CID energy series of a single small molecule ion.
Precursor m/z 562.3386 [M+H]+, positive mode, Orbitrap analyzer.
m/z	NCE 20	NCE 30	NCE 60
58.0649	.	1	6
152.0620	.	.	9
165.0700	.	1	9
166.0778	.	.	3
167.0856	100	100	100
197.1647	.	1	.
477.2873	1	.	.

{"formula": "C32H43N5O4", "smiles": "CNC(C)C(=O)NC1CN(C(=O)CC(C)C)CCC2CCC(C(=O)NC(c3ccccc3)c3ccccc3)N2C1=O"}
